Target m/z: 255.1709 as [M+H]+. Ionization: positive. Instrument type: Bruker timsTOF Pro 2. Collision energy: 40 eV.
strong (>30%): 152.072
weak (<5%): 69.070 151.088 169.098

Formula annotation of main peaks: 152.072 C8H10NO2+. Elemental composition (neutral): C13H22N2O3. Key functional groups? amide; alcohol. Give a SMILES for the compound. CC(C)(CO)CNC(=O)c1cc(C(C)(C)C)on1.
